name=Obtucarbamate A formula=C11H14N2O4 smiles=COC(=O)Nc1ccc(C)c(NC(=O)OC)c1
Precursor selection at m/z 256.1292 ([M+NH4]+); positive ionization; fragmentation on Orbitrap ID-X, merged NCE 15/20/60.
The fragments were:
+++ [>30%] | 147.055 [C8H7N2O+]	207.076 [C10H11N2O3+]	239.103 [C11H15N2O4+]
++ [5-30%] | 120.044 [C7H6NO+]	132.044 [C8H6NO+]	149.047 [C8H7NO2+]	175.050 [C9H7N2O2+]
+ [<5%] | 91.054 [C7H7+]	92.049	104.049 [C7H6N+]	120.080 [C8H10N+]
